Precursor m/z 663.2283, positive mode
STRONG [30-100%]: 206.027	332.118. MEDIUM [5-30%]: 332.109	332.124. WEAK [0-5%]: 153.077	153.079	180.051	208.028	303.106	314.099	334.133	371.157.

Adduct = [2M+H]+
Formula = C15H17N5O2S
Groups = amide; furan; thiazole
Smiles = CCn1cnnc1CNC(=O)c1sc(-c2ccc(C)o2)nc1C
Name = N-[(4-ethyl-4H-1,2,4-triazol-3-yl)methyl]-4-methyl-2-(5-methylfuran-2-yl)-1,3-thiazole-5-carboxamide
Instrument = Bruker timsTOF Pro 2
Collision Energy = 40 eV
Ccs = 245.9
